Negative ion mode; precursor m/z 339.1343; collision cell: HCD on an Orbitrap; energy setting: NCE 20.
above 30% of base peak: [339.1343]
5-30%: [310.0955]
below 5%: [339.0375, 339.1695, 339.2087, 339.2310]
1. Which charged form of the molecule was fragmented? [M-H]-
2. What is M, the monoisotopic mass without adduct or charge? 340.1423
3. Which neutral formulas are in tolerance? C11H24N4O6S (-0.2 ppm), C19H20N2O4 (-2.1 ppm), C11H22ClFN6O3 (-3.0 ppm), C19H26ClFS (-3.5 ppm); 31 CHNOPSFCl formulas within 5 ppm
4. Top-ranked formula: C19H20N2O4
5. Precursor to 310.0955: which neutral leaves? C2H5
6. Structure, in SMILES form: CCOc1ccc(-c2n[nH]c(C)c2Oc2cccc(OC)c2)c(O)c1
